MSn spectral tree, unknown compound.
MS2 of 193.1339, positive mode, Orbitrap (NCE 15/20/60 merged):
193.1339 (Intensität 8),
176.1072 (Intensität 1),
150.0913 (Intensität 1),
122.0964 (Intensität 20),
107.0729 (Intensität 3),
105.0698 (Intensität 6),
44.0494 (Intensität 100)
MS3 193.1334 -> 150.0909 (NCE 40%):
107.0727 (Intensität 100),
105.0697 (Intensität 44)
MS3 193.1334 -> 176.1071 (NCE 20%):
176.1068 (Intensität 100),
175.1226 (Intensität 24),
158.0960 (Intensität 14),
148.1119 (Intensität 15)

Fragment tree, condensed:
C11H17N2O+ -(C2H5N)-> C9H12NO+
C11H17N2O+ -(H3N)-> C11H14NO+
adduct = [M+H]+
formula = C11H16N2O
class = Benzenoids > Benzene and substituted derivatives > Xylenes
smiles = Cc1cccc(C)c1NC(=O)C(C)N
name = tocainide
